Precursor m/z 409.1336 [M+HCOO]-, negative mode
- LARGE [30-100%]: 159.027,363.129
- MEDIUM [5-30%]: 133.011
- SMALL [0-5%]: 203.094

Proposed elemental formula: C20H20N4OS
What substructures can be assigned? amide; benzene ring; pyrrolidine; thiophene
Elucidated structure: n1ncccc1N1CCCC1CNC(=O)c1cscc1-c1ccccc1
MS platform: Bruker timsTOF Pro 2
Collision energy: 20/40/60 eV combined
CCS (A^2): 200.7
